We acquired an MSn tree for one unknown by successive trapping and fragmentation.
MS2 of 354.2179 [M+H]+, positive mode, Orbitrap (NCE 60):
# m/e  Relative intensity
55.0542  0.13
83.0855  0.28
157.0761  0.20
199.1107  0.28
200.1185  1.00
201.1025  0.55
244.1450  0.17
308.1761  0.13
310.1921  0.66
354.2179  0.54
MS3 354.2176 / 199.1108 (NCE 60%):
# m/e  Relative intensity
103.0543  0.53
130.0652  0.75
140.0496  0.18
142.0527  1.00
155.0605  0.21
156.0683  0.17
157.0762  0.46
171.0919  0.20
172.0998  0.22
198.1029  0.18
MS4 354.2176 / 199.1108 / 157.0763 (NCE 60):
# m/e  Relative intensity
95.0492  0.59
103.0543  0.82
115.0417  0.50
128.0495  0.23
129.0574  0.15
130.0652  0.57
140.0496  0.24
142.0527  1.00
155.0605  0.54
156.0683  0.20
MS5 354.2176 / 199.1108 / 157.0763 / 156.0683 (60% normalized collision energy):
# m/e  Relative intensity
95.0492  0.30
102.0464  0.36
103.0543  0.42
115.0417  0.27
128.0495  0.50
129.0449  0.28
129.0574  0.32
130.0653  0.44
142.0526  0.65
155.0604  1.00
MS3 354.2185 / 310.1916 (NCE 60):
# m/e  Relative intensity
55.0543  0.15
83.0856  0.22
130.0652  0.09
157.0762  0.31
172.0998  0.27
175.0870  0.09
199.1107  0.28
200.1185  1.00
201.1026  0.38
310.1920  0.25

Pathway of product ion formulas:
C21H28N3O2+, minus C2H4O gives C19H24N3O+
{"formula": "C21H27N3O2", "smiles": "c1(N2CCOCC2)cc(C)c2cc(NC(=O)C3CCCCC3)ccc2n1"}
